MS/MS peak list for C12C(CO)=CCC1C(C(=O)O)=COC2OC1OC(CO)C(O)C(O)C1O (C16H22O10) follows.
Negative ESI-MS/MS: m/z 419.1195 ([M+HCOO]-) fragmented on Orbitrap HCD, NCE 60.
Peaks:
MEDIUM, 5-30%: 71.014 [C3H3O2-], 85.029 [C4H5O2-], 87.008 [C3H3O3-], 89.024 [C3H5O3-], 93.034 [C6H5O-], 101.024 [C4H5O3-], 105.034 [C7H5O-], 119.050 [C8H7O-], 121.066 [C8H9O-]
LARGE, >30%: 59.013 [C2H3O2-], 123.045 [C7H7O2-], 149.060 [C9H9O2-]
